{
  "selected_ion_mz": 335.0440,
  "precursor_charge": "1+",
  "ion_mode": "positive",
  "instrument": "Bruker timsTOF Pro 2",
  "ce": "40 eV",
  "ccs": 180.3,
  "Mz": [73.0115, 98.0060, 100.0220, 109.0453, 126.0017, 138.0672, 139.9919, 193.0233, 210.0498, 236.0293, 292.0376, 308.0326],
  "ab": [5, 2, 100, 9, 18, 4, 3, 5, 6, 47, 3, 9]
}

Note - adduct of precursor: [M+H]+
Give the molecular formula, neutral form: C14H11FN4OS2
Q: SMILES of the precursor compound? Cc1ncsc1C(=O)Nc1nnc(Cc2cccc(F)c2)s1
